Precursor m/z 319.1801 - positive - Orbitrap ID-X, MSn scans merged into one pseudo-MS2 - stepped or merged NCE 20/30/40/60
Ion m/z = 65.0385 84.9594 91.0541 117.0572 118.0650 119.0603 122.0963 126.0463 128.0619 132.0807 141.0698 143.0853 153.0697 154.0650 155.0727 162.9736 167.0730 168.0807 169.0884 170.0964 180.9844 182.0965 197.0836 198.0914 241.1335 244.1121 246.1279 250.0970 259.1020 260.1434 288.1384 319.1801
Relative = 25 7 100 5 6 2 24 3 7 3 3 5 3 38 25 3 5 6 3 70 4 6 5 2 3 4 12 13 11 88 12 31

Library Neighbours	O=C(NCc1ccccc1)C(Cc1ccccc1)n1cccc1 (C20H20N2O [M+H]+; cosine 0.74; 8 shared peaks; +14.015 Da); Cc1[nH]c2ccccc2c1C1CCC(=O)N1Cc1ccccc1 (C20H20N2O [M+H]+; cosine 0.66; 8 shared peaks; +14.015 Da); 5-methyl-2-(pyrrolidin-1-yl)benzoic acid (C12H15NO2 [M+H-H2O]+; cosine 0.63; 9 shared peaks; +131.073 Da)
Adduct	[M+H]+
Formula	C21H22N2O
Fragments	288.1384 C20H18NO+, 182.0965 C13H12N+, 170.0964 C12H12N+, 155.0727 C11H9N+, 154.0650 C11H8N+, 122.0963 C8H12N+, 91.0541 C7H7+, 65.0385 C5H5+
Diagnostic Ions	91.0541 = benzyl/tropylium
Smiles	Cc1ccc(-n2cccc2CC(=O)N(C)Cc2ccccc2)cc1
